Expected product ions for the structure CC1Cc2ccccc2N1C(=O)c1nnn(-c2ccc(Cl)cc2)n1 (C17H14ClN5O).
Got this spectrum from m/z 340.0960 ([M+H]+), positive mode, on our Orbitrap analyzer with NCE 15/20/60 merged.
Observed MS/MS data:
(98.9993 105); (118.0649 49) [C8H8N+]; (126.0104 865); (132.0806 92) [C9H10N+]; (134.0963 134) [C9H12N+]; (139.0057 247); (142.0650 42) [C10H8N+]; (143.0603 136); (157.0760 271); (159.0916 870); (160.0756 640) [C10H10NO+]; (185.0709 623); (276.1135 142); (284.0952 222); (312.0898 823); (340.0955 1000) [C17H15ClN5O+]
